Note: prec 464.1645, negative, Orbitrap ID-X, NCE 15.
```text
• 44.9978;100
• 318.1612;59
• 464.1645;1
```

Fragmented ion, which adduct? [M+HCOO]-. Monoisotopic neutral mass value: 419.1667. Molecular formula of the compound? C24H25N3O2S. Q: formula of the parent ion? C25H26N3O4S-. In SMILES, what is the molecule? Cc1cnc2n(c1=O)C(CC(=O)NCCC(c1ccccc1)c1ccccc1)CS2.
